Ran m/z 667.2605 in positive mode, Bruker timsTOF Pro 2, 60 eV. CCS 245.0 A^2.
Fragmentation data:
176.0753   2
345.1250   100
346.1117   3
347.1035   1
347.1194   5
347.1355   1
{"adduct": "[2M+Na]+", "formula": "C16H22N2O3S", "groups": "amide; sulfonamide; benzene ring; piperidine", "smiles": "CCS(=O)(=O)N1CCC(C(=O)N2CCc3ccccc32)CC1"}
